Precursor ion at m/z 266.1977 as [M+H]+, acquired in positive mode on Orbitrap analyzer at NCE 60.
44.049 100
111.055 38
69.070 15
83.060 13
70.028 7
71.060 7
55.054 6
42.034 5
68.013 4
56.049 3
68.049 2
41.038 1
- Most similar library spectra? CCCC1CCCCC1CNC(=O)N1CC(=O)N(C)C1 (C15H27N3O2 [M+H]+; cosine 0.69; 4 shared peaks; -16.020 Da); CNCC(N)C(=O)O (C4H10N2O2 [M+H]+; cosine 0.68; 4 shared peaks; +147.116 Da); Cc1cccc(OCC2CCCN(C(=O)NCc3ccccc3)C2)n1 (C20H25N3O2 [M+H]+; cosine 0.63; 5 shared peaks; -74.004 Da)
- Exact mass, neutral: 265.1903
- Formulas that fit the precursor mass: C13H23N5O (+0.6 ppm), C10H24FN5O2 (-3.7 ppm)
- Give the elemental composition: C13H23N5O
- Main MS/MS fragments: 70.028 C3H4NO+; 69.070 C5H9+; 44.049 C2H6N+
- Annotated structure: NCCn1cc(C(=O)NCCC2CCCCC2)nn1
